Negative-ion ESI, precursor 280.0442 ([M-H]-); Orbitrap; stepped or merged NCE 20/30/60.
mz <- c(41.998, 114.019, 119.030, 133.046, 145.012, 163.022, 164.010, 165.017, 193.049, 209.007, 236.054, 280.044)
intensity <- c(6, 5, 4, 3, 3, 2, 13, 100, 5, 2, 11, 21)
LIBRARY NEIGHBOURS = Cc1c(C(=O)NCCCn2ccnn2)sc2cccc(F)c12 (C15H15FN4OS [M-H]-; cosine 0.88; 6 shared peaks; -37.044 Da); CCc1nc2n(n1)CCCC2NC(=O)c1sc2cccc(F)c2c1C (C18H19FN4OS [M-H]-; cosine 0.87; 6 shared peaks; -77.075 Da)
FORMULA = C13H12FNO3S
PRECURSOR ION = C13H11FNO3S-
NEUTRAL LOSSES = CO2 (carbon dioxide) to 236.054
SMILES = Cc1c(C(=O)NC(C)C(=O)O)sc2ccc(F)cc12
